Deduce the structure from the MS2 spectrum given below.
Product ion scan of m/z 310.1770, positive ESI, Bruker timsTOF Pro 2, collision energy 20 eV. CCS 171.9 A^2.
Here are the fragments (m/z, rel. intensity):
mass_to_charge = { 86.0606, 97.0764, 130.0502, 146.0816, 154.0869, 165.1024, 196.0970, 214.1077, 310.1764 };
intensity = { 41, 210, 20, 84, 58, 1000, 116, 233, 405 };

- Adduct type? [M+H]+
- Which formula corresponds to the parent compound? C15H23N3O4
- Top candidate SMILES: Cc1cc(C)n(C(C)CC(=O)N2CCOCC2CC(=O)O)n1
- Record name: 2-{4-[3-(3,5-dimethyl-1H-pyrazol-1-yl)butanoyl]morpholin-3-yl}acetic acid
